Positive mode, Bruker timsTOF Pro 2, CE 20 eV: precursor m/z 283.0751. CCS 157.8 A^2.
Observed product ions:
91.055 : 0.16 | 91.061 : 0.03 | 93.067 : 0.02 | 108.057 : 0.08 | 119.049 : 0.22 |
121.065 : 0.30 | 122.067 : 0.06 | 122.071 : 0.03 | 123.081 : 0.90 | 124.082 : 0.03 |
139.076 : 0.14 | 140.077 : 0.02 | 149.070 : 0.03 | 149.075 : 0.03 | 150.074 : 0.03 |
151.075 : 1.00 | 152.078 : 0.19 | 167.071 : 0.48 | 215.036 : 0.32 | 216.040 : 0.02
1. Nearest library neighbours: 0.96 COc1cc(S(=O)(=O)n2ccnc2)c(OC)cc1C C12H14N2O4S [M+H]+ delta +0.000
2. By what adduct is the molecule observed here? [M+H]+
3. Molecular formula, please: C12H14N2O4S
4. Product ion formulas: 215.036 C9H11O4S+, 151.075 C9H11O2+, 123.081 C8H11O+
5. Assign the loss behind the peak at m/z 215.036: C3H4N2
6. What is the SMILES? COc1cc(S(=O)(=O)n2cccn2)c(OC)cc1C
